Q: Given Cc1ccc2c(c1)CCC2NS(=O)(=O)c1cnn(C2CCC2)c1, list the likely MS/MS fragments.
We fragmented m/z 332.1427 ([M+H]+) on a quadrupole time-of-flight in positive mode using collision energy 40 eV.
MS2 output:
**ABUNDANT, above 30% of base peak** 130.9912,131.0859
**LESS ABUNDANT, 5-30%** 91.0540,116.0621,132.9866,148.0178,160.0180
**LOW ABUNDANCE, below 5%** 83.0239,115.0542,129.0703,143.0857,202.0646
Ion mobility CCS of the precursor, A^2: 175.9
